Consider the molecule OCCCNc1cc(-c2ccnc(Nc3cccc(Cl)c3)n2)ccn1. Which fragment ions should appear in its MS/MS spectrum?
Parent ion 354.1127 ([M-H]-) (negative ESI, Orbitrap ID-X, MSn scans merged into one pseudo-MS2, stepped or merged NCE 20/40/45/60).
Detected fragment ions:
151.007:4 260.093:3 294.054:2[C15H9ClN5-] 295.062:3 296.070:27[C15H11ClN5-] 308.070:5[C16H11ClN5-] 354.111:100[C18H17ClN5O-]
